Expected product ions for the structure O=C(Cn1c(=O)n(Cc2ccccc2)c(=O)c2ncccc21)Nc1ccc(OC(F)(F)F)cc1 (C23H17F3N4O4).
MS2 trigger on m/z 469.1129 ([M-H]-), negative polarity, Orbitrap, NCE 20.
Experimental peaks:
[252.077, 21];[266.093, 75];[292.072, 100];[469.113, 85]
